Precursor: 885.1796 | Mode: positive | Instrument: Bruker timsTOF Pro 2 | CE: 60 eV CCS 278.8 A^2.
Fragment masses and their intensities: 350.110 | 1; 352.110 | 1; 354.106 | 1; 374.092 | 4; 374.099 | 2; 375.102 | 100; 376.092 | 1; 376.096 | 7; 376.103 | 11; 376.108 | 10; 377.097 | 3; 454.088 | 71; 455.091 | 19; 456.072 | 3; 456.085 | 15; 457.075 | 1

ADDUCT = [2M+Na]+
FORMULA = C20H21N3O4S2
PRECURSOR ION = C40H42N6NaO8S4+
